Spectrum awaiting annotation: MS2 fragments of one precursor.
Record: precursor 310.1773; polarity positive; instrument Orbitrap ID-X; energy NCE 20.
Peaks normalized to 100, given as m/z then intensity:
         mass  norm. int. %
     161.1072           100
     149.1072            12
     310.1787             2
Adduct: [M+H]+
Fragments: 161.1072 C10H13N2+, 149.1072 C9H13N2+
Formula: C16H19N7
Groups: pyridine, pyrrolidine, imidazole, pyrimidine
Smiles: c1nc2c(NCc3cccnc3N3CCCC3)ncnc2n1C
